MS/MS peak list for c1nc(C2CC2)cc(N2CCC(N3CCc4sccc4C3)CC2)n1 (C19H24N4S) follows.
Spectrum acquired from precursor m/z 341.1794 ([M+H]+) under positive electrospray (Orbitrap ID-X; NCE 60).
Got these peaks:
mz: 70.0647 | y: 7
mz: 121.0755 | y: 48
mz: 130.0283 | y: 3
mz: 148.0864 | y: 100
mz: 161.0941 | y: 3
mz: 162.1021 | y: 12
mz: 166.0682 | y: 5
mz: 174.1024 | y: 4
mz: 178.0681 | y: 9
mz: 202.1336 | y: 12
mz: 231.1605 | y: 39
mz: 341.1795 | y: 3
